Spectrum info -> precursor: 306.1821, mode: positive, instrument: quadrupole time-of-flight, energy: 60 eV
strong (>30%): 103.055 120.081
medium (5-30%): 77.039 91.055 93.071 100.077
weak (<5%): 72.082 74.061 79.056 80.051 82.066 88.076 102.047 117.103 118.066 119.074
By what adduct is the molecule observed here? [M+H]+. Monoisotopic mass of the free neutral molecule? 305.1739. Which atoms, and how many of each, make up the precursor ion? C16H24N3O3+. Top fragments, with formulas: 120.081 C8H10N+; 103.055 C8H7+; 100.077 C5H10NO+; 91.055 C7H7+; 77.039 C6H5+. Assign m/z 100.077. C5H10NO+. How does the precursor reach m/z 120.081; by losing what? C8H14N2O3. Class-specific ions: 120.081 = phenylalanine immonium, 100.077 = methylene-morpholinium, 91.055 = benzyl/tropylium, 77.039 = phenyl. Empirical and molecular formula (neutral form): C16H23N3O3. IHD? 7. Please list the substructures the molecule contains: amide, primary amine, benzene ring, morpholine. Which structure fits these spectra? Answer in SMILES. CC(=O)NCC1CN(C(=O)C(N)Cc2ccccc2)CCO1.
